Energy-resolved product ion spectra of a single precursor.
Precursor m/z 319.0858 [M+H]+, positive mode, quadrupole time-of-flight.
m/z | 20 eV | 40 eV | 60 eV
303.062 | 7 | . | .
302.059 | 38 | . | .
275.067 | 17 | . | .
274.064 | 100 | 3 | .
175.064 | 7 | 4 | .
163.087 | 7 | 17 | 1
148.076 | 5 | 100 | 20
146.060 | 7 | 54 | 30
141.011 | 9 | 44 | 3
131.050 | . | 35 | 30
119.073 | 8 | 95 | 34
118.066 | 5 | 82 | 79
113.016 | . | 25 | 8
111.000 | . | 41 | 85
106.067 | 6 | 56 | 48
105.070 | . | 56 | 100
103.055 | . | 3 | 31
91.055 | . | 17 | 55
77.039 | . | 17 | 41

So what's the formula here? C16H15ClN2O3. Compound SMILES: NC(=O)Cc1ccc(NC(=O)COc2ccc(Cl)cc2)cc1.
